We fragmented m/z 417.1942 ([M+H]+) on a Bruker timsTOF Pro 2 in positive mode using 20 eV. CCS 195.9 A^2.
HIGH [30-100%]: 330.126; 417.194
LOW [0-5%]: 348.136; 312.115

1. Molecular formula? C21H25FN4O4
2. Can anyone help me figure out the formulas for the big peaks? 330.126 C17H17FN3O3+
3. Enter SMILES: COc1cccc(F)c1C(=O)NCC1CCn2ncc(C(=O)N3CCOCC3)c2C1
